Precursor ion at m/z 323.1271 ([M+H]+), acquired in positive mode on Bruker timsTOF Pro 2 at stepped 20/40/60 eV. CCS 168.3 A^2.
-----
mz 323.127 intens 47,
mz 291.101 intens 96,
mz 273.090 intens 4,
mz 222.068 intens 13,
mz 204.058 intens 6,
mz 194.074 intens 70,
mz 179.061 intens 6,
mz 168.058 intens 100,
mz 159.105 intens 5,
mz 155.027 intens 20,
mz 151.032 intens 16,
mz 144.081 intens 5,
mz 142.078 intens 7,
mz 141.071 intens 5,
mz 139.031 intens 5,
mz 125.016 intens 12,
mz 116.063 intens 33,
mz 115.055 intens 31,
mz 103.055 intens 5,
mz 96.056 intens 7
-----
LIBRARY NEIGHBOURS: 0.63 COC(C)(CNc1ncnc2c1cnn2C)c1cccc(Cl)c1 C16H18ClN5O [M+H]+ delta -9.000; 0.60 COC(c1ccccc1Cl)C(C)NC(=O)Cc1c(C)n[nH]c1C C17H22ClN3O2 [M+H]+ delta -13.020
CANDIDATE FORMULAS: C15H19ClN4O2 (+0.5 ppm), C10H22ClF3N4S (-2.3 ppm), C12H20ClFN4O3 (-3.0 ppm), C11H15ClN10 (+8.9 ppm); 60 CHNOPSFCl formulas within 10 ppm
FORMULA: C15H19ClN4O2
FRAGMENTS: 291.101 C14H16ClN4O+, 194.074 C11H13ClN+, 168.058 C9H11ClN+, 116.063 C9H8+, 115.055 C9H7+
NEUTRAL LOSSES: CH4O (methanol) to 291.101
SMILES: COC(c1ccc(Cl)cc1)C(C)NC(=O)C(C)n1cncn1
